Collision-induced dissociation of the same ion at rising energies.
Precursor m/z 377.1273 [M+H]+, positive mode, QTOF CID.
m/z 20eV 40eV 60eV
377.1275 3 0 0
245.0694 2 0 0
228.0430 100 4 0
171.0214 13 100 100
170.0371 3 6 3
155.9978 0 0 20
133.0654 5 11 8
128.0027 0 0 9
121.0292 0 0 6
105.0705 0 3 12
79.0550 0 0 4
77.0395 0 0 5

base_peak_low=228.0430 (C10H11ClNO3+); base_peak_high=171.0214 (C8H8ClO2+)
Q: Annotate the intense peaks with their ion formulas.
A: 228.0430 C10H11ClNO3+, 171.0214 C8H8ClO2+, 155.9978 C7H5ClO2+, 133.0654 C9H9O+, 105.0705 C8H9+
Q: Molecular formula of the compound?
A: C19H21ClN2O4
Q: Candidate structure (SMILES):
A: COc1cc(CNC2c3ccccc3CC2O)cc(Cl)c1OCC(N)=O
